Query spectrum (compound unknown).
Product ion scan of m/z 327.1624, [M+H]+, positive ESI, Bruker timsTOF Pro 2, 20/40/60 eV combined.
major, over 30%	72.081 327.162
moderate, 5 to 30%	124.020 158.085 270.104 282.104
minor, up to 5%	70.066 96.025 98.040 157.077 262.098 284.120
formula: C18H19FN4O
smiles: CN(C)CCn1ccc2ccc(NC(=O)c3ccncc3F)cc21
name: N-{1-[2-(dimethylamino)ethyl]-1H-indol-6-yl}-3-fluoropyridine-4-carboxamide
